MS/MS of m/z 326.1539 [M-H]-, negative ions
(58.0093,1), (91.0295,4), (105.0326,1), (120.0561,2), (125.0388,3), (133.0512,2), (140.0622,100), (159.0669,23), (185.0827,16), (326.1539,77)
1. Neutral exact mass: 327.1608
2. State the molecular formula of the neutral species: C16H18FN7
3. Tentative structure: c12[nH]ccc1ncnc2N1CCN(c2ncnc(CC)c2F)CC1
4. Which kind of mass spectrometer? Orbitrap ID-X
5. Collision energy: stepped or merged NCE 20/45/60
